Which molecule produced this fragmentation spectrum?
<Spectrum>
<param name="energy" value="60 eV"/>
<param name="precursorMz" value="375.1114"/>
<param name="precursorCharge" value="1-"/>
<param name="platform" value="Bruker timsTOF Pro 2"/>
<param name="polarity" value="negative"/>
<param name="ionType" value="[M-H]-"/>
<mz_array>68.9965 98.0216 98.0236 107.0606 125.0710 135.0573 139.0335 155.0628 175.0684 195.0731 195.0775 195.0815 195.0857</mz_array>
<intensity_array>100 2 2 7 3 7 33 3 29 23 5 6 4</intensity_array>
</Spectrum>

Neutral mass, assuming [M-H]-: 375.1114 + 1.0073 = 376.1187 Da.
Candidates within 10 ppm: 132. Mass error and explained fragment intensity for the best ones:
C10H17FN10O3S -0.8 ppm, 100%
C15H19F3N4O2S +1.6 ppm, 100%
C11H21N8O3PS -2.2 ppm, 100%
C13H16N10O2S +2.2 ppm, 100%
C12H21ClN8O2S -2.6 ppm, 100%
The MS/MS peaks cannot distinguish C15H19F3N4O2S from C13H16N10O2S. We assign C15H19F3N4O2S (+1.6 ppm error, RDBE 7).
Formulas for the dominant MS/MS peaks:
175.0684 C7H9F2N2O-, loss of C8H9FN2OS
139.0335 C6H7N2S-, loss of C9H11F3N2O2
107.0606 C6H7N2-, loss of C9H11F3N2O2S
68.9965 CF3-, loss of C14H18N4O2S
Proposed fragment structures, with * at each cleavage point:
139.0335 *Sc1nc(C)cc(C)n1
107.0606 *c1nc(C)cc(C)n1
68.9965 *C(F)(F)F
Note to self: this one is Cc1cc(C)nc(SCC(=O)N2CCCC2C(=O)NCC(F)(F)F)n1, C15H19F3N4O2S.
